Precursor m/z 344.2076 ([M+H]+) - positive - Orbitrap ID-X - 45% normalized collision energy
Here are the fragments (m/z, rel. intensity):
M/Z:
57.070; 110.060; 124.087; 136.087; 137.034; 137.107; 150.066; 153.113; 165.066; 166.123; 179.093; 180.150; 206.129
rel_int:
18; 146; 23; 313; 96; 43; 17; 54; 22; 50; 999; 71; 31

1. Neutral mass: 343.2008
2. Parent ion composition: C18H26N5O2+
3. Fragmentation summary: 179.093 C8H11N4O+, 136.087 C7H10N3+, 110.060 C6H8NO+
4. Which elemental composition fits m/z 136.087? C7H10N3+
5. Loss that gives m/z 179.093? C10H15NO
6. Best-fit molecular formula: C18H25N5O2
7. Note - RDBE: 9
8. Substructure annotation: urea, benzene ring
9. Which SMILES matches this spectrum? Cc1nc2n(n1)CC(NC(=O)Nc1cccc(OCC(C)C)c1)CC2
